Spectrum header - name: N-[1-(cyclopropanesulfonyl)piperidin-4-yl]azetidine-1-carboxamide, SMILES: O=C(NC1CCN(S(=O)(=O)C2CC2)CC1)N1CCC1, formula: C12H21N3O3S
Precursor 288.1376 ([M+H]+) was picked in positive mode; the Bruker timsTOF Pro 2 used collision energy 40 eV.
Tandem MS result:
S [over 30%]: 134.0276 [C4H8NO2S+] / 105.0013 [C3H5O2S+] / 84.0446 [C4H6NO+] | M [5 to 30%]: 188.0745 [C8H14NO2S+] / 124.1123 / 101.0719 [C4H9N2O+] / 96.0822 [C6H10N+] / 84.0810 [C5H10N+] / 83.0729 [C5H9N+] / 82.0649 [C5H8N+] | W [up to 5%]: 68.0491 [C4H6N+]
